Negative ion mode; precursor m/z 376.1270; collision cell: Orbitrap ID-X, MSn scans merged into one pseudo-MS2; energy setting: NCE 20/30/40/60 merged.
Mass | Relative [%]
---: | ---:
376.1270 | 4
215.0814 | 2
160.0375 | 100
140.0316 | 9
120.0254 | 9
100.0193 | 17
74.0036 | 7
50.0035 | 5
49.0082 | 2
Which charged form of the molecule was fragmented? [M-H]-
Elemental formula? C19H18F3N3O2
Which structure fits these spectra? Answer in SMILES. O=C(NCC1CC(=O)N(c2ccccc2)C1)Nc1ccccc1C(F)(F)F
